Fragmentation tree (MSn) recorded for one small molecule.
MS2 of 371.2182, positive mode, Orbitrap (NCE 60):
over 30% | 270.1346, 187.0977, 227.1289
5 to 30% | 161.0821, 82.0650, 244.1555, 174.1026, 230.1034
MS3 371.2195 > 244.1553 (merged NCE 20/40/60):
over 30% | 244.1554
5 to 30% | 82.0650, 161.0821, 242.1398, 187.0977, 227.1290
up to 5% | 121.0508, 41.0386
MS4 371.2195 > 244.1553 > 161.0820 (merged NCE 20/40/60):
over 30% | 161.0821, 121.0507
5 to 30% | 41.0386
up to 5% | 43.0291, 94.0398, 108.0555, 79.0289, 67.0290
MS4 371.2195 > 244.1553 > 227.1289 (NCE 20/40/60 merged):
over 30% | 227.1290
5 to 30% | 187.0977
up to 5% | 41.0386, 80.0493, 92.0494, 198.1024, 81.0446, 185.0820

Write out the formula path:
C19H27N6O2+ -(C6H9NO2)-> C13H18N5+ -(C5H9N)-> C8H9N4+
C19H27N6O2+ -(C6H9NO2)-> C13H18N5+ -(H3N)-> C13H15N4+
Question: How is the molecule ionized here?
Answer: [M+H]+
Question: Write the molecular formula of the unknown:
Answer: C19H26N6O2
Question: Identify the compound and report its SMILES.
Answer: O=C(NC1CCOCC1)N1CCC(c2nnc3ccc(C4CC4)nn23)CC1
